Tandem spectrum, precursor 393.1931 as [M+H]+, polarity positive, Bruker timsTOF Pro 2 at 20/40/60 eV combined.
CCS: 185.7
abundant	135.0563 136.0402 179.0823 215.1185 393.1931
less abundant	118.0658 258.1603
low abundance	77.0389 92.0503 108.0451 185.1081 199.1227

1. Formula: C22H24N4O3
2. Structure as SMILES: Cc1cc(=O)c(C(=O)N2CCOCC2c2c(C)nn(-c3ccccc3)c2C)c[nH]1
